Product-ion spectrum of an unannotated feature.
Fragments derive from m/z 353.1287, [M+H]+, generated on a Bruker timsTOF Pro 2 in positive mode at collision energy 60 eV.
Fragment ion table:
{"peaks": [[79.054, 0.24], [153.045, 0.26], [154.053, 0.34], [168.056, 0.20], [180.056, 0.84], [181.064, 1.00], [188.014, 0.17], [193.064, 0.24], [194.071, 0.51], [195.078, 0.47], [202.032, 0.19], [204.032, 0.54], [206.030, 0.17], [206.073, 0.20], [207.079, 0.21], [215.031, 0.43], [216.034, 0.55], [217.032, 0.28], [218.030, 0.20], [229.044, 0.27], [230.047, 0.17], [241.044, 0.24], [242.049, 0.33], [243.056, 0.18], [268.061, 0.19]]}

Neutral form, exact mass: 352.1203
Precursor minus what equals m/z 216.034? C7H11N3
So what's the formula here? C18H17ClN6
Annotated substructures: aniline nitrogen, nitrile, benzene ring, pyridine, piperidine, aryl chloride
Any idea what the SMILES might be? N#Cc1cnc2c(Cl)cccc2c1N1CCCC(Cn2cncn2)C1
